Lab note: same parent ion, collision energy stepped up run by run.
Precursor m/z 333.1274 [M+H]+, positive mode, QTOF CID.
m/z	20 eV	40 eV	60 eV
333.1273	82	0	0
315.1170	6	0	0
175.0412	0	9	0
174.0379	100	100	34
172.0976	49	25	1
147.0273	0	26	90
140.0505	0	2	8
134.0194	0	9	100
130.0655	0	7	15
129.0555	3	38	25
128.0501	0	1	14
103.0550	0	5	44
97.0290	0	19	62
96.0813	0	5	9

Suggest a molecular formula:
C17H20N2O3S
SMILES:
OC(=O)C1(COC)CCN(Cc2ncc(-c3ccccc3)s2)C1
What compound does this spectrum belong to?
3-(methoxymethyl)-1-[(5-phenyl-1,3-thiazol-2-yl)methyl]pyrrolidine-3-carboxylic acid
